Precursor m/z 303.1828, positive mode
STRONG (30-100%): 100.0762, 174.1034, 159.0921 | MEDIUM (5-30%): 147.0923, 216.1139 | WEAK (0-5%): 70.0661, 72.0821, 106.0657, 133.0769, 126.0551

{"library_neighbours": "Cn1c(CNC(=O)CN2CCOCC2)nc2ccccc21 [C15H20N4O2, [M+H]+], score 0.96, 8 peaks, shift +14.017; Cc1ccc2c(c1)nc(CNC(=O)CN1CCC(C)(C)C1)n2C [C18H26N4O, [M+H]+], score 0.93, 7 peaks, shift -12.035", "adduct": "[M+H]+", "candidate_formulas": "C15H27ClN2O2 (-1.9 ppm), C10H24F2N4O4 (-3.4 ppm), C16H22N4O2 (+4.1 ppm), C11H22F4N4O (+8.4 ppm); 18 CHNOPSFCl formulas within 10 ppm", "formula": "C16H22N4O2", "precursor_ion": "C16H23N4O2+", "smiles": "Cc1ccc2c(c1)nc(CNC(=O)CN1CCOCC1)n2C", "instrument": "Bruker timsTOF Pro 2", "collision_energy": "40 eV"}
